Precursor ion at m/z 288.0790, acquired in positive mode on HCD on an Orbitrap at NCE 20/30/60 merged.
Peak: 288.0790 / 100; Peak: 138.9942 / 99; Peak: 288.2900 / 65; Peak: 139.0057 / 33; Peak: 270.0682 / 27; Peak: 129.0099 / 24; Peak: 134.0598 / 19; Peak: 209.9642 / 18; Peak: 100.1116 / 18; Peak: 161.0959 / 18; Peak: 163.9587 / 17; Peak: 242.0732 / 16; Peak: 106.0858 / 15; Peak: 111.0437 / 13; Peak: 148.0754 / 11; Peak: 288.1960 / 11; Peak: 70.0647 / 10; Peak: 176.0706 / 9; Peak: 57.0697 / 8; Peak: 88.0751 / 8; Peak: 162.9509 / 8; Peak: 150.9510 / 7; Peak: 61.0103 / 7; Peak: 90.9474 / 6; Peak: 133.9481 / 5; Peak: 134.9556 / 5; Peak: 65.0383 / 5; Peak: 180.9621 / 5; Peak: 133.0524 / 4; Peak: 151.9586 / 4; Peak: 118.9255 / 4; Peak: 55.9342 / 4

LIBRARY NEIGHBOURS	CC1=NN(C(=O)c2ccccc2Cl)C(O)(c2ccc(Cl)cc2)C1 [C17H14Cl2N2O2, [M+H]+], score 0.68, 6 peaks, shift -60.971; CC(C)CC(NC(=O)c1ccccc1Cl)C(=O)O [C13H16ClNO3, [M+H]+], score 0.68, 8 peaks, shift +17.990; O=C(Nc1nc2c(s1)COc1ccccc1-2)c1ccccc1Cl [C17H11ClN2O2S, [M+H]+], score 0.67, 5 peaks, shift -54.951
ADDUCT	[M+H]+
FORMULA	C16H14ClNO2
NEUTRAL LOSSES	H2O (water) to 270.0682
RDBE	10
GROUPS	ketone; phenol; aniline nitrogen; benzene ring; aryl chloride
NAME	SMER18
SMILES	CC(=CC(=O)c1ccc(Cl)cc1)Nc1cccc(O)c1
